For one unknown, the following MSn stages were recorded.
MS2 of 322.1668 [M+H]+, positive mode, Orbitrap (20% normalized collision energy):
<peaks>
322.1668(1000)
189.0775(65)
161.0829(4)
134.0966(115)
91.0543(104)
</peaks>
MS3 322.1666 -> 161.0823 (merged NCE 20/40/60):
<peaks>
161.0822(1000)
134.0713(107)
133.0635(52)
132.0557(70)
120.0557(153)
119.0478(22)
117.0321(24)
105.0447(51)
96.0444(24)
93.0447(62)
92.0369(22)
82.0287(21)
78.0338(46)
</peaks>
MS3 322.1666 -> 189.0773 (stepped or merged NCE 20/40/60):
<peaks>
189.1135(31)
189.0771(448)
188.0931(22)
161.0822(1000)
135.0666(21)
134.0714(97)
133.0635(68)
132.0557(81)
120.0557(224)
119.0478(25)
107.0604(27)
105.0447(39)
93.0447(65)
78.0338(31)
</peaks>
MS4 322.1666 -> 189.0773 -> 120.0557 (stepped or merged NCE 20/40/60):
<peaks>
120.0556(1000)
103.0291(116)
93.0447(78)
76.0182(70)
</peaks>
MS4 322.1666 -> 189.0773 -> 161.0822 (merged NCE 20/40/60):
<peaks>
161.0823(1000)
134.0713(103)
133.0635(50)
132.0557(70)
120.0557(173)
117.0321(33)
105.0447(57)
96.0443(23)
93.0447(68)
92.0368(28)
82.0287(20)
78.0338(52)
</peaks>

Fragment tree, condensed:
C18H20N5O+ -(C10H11NO)-> C8H9N4+
C18H20N5O+ -(C9H11N)-> C9H9N4O+ -(C3H3NO)-> C6H6N3+
C18H20N5O+ -(C9H11N)-> C9H9N4O+ -(CO)-> C8H9N4+
Formula: C18H19N5O
Smiles: Cn1c(N2CCN(Cc3ccccc3)C(=O)C2)nc2cccnc21
